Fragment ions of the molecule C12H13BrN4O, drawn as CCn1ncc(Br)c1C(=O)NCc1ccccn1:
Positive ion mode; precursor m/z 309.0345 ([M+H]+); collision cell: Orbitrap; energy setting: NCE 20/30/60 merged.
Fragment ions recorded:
strong (>30%): 110.0600 172.9346 [C4H2BrN2O+] 200.9659 [C6H6BrN2O+] 309.0345 [C12H14BrN4O+]
medium (5-30%): 65.0385 66.0100 92.0495 [C6H6N+] 135.0552 [C7H7N2O+] 291.0242 [C12H12BrN4+]
weak (<5%): 174.9866 [C5H8BrN2+]
